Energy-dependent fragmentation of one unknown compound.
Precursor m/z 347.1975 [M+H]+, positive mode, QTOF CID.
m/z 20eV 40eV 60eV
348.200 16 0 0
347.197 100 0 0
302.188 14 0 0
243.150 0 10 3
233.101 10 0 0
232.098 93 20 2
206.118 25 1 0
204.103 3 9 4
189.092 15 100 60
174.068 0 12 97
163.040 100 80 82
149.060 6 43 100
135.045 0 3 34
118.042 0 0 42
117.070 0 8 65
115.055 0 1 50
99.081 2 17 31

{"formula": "C19H26N2O4", "smiles": "O=C(NCC1CCOCC1)N1CCCC1c1cccc2c1OCCO2"}
